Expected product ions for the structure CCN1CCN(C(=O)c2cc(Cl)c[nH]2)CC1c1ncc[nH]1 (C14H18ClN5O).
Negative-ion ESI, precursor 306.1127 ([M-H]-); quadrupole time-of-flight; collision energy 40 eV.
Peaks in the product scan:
81.047[29] C4H5N2-
91.031[36] C5H3N2-
93.046[39] C5H5N2-
99.996[544] C4H3ClN-
106.041[33] C5H4N3-
107.049[524]
110.072[23] C5H8N3-
122.072[121] C6H8N3-
134.072[22] C7H8N3-
171.032[41]
179.131[1000] C9H15N4-
192.033[39] C9H7ClN3-
205.004[63]
CCS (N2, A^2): 169.0
